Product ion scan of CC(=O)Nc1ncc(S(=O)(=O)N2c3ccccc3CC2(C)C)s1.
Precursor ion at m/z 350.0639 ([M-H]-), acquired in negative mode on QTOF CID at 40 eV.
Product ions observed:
83.026 | 6; 130.067 | 16 C9H8N-; 146.098 | 100 C10H12N-; 156.000 | 3
